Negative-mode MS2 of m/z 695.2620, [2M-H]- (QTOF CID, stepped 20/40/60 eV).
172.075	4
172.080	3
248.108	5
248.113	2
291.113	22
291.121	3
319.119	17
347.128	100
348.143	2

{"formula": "C18H16N6O2", "fragments": "172.075 C11H10NO-", "rdbe": "14", "groups": "amide, lactam, benzene ring", "smiles": "O=C(NC1CCN(c2ccccc2)C1=O)c1ccc(-c2nnn[nH]2)cc1"}
